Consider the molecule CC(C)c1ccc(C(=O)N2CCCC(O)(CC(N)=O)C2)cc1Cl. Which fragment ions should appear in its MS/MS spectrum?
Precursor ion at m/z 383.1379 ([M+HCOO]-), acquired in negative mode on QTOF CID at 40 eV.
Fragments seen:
s, >30%:
278.095 [C15H17ClNO2-]
m, 5-30%:
242.119 [C15H16NO2-] 260.084 [C15H15ClNO-]
w, <5%:
235.040
